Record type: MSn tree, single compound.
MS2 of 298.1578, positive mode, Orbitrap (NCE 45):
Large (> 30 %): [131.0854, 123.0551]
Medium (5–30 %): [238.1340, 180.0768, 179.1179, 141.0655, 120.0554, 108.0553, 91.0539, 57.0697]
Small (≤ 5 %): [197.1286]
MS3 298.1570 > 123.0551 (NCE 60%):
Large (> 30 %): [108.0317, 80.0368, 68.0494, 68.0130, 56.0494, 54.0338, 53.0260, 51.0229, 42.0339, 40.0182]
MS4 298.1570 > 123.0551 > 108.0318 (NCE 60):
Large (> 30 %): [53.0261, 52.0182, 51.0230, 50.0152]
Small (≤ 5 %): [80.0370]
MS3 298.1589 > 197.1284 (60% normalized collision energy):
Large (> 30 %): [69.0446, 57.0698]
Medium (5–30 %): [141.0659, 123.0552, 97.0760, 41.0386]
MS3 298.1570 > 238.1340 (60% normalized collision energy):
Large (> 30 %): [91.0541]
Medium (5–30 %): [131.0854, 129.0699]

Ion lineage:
C14H24N3O2S+ -(C8H17NOS)-> C6H7N2O+ -(CH3)-> C5H4N2O+
Ion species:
[M+H]+
Provide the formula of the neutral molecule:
C14H23N3O2S
Name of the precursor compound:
4-[5-ethyl-1-(2-methylpropyl)-1H-pyrazole-4-carbonyl]-1lambda4-thiomorpholin-1-one
Deduced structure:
CCc1c(C(=O)N2CC[S+]([O-])CC2)cnn1CC(C)C
